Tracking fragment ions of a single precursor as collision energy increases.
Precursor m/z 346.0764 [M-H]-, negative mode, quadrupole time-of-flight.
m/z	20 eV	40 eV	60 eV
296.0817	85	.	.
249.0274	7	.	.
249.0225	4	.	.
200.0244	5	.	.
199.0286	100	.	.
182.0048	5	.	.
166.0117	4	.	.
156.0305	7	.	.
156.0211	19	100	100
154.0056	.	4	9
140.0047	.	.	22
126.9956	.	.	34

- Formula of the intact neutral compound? C14H16ClF2N3O3
- Output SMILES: c1(OC(F)F)ccc(Cl)cc1CNC(=O)NC1CC(=O)N(C)C1
